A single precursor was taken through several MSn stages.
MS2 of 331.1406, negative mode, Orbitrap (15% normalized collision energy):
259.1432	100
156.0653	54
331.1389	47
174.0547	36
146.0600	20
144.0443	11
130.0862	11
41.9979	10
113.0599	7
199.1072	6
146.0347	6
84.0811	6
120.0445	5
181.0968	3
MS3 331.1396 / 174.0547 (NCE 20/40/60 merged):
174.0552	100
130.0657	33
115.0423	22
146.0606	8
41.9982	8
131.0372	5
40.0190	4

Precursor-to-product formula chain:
C16H19N4O4-, minus C8H13O3 gives C8H6N4O-
How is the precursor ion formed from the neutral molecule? [M-H]-. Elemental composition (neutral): C16H20N4O4. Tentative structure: CC(C)CC(NC(=O)C(C)n1nnc2ccccc2c1=O)C(=O)O.
